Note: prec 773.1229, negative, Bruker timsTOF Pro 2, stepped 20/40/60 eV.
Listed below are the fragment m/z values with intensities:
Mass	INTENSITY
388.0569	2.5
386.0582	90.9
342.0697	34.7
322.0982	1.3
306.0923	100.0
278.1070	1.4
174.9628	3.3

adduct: [2M-H]-
formula: C15H18ClN3O5S
smiles: O=S(=O)(Nc1c(C)nn(CCOC)c1C)c1ccc(C(=O)O)c(Cl)c1
